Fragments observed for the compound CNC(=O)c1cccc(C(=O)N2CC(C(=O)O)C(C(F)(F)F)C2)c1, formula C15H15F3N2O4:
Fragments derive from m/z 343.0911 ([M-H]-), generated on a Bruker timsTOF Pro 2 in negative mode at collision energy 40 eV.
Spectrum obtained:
259.090; 3
239.083; 39
211.088; 6
202.067; 26
189.067; 25
187.052; 14
182.062; 40
181.053; 2
177.068; 16
159.057; 85
146.061; 3
132.046; 26
130.030; 15
120.046; 4
113.004; 5
102.035; 100
98.041; 4
Collision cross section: 169.2
